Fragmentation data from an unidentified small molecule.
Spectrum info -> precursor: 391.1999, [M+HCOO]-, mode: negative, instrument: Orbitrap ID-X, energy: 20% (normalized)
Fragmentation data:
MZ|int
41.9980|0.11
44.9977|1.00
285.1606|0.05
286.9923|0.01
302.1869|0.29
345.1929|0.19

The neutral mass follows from [M+HCOO]- as 391.1999 - 44.9982 = 346.2017 Da.
Of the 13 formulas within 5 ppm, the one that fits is C18H26N4O3 (+3.5 ppm, RDBE 8).
Annotated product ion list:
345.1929 C18H25N4O3-, loss of formic acid from the adduct (CH2O2)
302.1869 C17H24N3O2-, loss of C2H3NO3
285.1606 C17H21N2O2-, loss of C2H6N2O3
41.9980 CNO-, loss of C18H27N3O4; cyanate
Fragment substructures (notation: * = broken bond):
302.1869 *NC(Cc1ccccc1)C(=O)NCC1CN2CCCC2CO1
285.1606 *C(Cc1ccccc1)C(=O)NCC1CN2CCCC2CO1
This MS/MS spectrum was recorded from NC(=O)NC(Cc1ccccc1)C(=O)NCC1CN2CCCC2CO1, which has the formula C18H26N4O3.
